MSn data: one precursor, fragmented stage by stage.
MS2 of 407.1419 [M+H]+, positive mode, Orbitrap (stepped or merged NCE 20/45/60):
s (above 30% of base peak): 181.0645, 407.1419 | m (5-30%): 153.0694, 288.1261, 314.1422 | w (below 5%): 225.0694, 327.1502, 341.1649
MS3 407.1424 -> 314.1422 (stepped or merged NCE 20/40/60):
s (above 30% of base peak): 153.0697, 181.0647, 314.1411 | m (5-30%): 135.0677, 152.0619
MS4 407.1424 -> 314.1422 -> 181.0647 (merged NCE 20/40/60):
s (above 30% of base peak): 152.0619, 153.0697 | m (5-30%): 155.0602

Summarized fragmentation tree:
C23H23N2O3S+ -(C2H5O2S)-> C21H18N2O+ -(C8H9N2)-> C13H9O+
1. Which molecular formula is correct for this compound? C23H22N2O3S
2. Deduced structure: O=C(Nc1ccc(N2CCCCS2(=O)=O)cc1)c1ccc(-c2ccccc2)cc1
